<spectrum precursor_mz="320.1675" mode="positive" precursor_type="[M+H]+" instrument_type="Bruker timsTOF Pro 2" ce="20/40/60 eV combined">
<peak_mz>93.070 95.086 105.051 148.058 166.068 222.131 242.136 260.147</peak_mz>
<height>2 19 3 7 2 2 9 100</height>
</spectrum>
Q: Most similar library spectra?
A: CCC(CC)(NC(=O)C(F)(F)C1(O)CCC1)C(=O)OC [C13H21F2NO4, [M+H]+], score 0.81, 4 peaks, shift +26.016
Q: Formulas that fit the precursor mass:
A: C16H19F2N5 (-2.0 ppm), C15H23F2NO4 (+2.2 ppm), C14H25NO7 (-9.0 ppm), C10H21F4N5O2 (-9.1 ppm); 27 CHNOPSFCl formulas within 10 ppm
Q: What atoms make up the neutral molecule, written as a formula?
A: C15H23F2NO4
Q: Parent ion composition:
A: C15H24F2NO4+
Q: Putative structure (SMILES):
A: COC(=O)C1(NC(=O)C(F)(F)C2(O)CCC2)CCCCCC1
Q: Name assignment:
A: methyl 1-[2,2-difluoro-2-(1-hydroxycyclobutyl)acetamido]cycloheptane-1-carboxylate
